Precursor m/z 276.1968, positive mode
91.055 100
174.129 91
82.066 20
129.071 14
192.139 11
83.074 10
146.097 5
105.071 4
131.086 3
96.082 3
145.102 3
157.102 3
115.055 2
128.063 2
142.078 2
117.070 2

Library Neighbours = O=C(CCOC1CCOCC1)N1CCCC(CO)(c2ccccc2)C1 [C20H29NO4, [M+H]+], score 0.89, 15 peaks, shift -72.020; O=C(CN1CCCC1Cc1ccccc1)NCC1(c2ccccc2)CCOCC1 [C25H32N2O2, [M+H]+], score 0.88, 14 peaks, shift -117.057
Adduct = [M+H]+
Candidate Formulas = C10H25N7S (+1.1 ppm), C17H25NO2 (+3.6 ppm), C10H22FN7O (+9.2 ppm); 7 CHNOPSFCl formulas within 10 ppm
Formula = C17H25NO2
Fragments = 192.139 C12H18NO+; 174.129 C12H16N+; 146.097 C10H12N+; 129.071 C10H9+; 105.071 C8H9+; 91.055 C7H7+; 83.074 C5H9N+; 82.066 C5H8N+
Smiles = CCC(C)C(=O)N1CCCC(CO)(c2ccccc2)C1
Instrument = Bruker timsTOF Pro 2
Collision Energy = 40 eV
Ccs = 164.1
